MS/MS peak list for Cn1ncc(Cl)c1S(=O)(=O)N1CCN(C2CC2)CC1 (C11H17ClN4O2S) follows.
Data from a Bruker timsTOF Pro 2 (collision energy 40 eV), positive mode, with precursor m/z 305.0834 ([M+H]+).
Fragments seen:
ms2 = [(83.062, 2), (84.082, 6), (97.077, 100), (111.093, 5), (125.108, 12)]
CCS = 161.5
